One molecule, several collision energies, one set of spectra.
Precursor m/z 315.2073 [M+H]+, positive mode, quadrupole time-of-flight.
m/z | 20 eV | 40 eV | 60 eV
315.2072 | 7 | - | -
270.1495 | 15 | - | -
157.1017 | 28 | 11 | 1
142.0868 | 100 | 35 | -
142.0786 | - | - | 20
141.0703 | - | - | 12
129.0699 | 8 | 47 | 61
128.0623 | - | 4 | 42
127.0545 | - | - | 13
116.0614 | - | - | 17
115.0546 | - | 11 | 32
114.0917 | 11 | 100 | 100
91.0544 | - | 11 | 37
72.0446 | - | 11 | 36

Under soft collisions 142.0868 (C7H12NO2+) leads; under hard collisions 114.0917 (C6H12NO+) leads.
1. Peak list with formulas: 270.1495 C17H20NO2+; 157.1017 C12H13+; 142.0868 C7H12NO2+; 142.0786 C11H10+; 141.0703 C11H9+; 129.0699 C10H9+; 128.0623 C10H8+; 127.0545 C10H7+
2. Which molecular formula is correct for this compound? C19H26N2O2
3. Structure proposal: CCNC(=O)CCCC(=O)N1CC2(CCC2)C1c1ccccc1
